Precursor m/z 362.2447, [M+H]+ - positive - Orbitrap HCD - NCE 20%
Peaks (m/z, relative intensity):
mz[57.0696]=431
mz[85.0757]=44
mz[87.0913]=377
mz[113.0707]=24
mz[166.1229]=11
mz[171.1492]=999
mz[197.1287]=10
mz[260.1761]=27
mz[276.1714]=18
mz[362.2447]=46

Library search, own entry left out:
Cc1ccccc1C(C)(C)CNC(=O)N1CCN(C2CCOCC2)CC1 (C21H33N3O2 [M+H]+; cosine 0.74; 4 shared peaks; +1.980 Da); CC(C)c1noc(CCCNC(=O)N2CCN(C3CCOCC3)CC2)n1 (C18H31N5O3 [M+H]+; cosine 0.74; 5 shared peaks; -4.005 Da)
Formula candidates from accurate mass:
C18H36NO4P (-2.1 ppm), C20H31N3O3 (+2.4 ppm), C19H36ClNO3 (-2.6 ppm), C18H28FN7 (-4.4 ppm); 9 CHNOPSFCl formulas within 5 ppm
Proposed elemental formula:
C20H31N3O3
Lost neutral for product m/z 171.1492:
C11H13NO2
Detected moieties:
amide, methoxy, urea, benzene ring, piperazine
Connectivity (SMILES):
COc1cccc(CCCNC(=O)N2CCN(C(=O)C(C)(C)C)CC2)c1
Exam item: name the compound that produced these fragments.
4-(2,2-dimethylpropanoyl)-N-[3-(3-methoxyphenyl)propyl]piperazine-1-carboxamide
